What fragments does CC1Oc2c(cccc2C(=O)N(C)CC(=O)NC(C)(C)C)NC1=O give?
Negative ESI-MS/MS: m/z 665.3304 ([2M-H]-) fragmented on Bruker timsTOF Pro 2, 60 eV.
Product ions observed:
ABUNDANT	332.1614 [C17H22N3O4-]
LESS ABUNDANT	187.0907 / 187.0535 / 160.0423 [C9H6NO2-]
LOW ABUNDANCE	203.0850
